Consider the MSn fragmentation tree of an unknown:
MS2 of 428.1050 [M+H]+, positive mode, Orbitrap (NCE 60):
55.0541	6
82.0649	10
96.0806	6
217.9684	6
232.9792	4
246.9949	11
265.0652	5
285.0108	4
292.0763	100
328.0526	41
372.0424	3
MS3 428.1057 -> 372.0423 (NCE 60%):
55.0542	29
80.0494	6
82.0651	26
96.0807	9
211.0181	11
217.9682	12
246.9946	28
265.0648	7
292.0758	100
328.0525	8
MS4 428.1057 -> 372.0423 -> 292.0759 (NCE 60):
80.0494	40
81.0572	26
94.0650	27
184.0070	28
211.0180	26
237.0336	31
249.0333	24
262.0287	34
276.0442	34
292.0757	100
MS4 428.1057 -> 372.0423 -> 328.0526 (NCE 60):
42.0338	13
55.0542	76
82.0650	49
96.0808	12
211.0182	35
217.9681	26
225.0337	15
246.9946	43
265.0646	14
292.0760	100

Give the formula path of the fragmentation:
C18H21Cl2FN5O2+ -(C4H8)-> C14H13Cl2FN5O2+ -(CHClO2)-> C13H12ClFN5+
C18H21Cl2FN5O2+ -(C4H8)-> C14H13Cl2FN5O2+ -(CO2)-> C13H13Cl2FN5+
Predicted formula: C18H20Cl2FN5O2
What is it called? TERT-BUTYL 3-(2,7-DICHLORO-8-FLUOROPYRIDO[4,3-D]PYRIMIDIN-4-YL)-3,8-DIAZABICYCLO[3.2.1]OCTANE-8-CARBOXYLATE
Annotated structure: CC(C)(C)OC(=O)N1C2CCC1CN(c1nc(Cl)nc3c(F)c(Cl)ncc13)C2
